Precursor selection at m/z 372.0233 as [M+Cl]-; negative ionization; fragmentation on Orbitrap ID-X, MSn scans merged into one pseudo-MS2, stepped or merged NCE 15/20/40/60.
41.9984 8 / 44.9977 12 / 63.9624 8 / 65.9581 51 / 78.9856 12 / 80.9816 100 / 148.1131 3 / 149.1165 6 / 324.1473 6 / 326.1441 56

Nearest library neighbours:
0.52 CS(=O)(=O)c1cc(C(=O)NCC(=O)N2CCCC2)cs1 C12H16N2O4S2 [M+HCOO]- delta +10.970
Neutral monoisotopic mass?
337.0539
What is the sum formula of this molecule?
C16H16ClNO3S
Which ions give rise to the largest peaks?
41.9984 CNO-
2D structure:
CC(=O)c1ccc(CCNC(=O)COc2ccc(Cl)cc2)s1
